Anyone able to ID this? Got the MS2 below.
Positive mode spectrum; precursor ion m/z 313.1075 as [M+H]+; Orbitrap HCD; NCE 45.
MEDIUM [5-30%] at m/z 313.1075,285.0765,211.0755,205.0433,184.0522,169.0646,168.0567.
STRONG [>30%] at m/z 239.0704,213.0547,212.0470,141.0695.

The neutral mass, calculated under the [M+H]+ assumption, is 313.1075 - 1.0073 = 312.1002 Da.
Even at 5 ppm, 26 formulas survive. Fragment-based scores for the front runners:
C18H16O5 +1.4 ppm, 98%
C16H18F2O2S +2.1 ppm, 96%
C12H17N4O4P +4.7 ppm, 90%
Result: C18H16O5 (+1.4 ppm, RDBE 11). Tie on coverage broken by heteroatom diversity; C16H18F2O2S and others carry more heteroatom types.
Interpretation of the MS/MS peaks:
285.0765 C16H13O5+, loss of ethylene (C2H4)
239.0704 C15H11O3+, loss of C3H6O2 (methyl acetate or propionic acid)
213.0547 C13H9O3+, loss of C5H8O2
212.0470 C13H8O3+, loss of C5H9O2
211.0755 C14H11O2+, loss of C4H6O3
184.0522 C12H8O2+, loss of C6H9O3
169.0646 C12H9O+, loss of C6H8O4
Fragment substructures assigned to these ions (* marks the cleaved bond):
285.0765 *OC(=O)C(C)Oc1ccc2c(c1)oc(=O)c1ccccc12
239.0704 *C(C)Oc1ccc2c(c1)oc(=O)c1ccccc12
213.0547 *Oc1ccc2c(c1)oc(=O)c1ccccc12
212.0470 *Oc1ccc2c(c1)oc(=O)c1ccccc12
Result: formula C18H16O5, SMILES CCOC(=O)C(C)Oc1ccc2c(c1)oc(=O)c1ccccc12
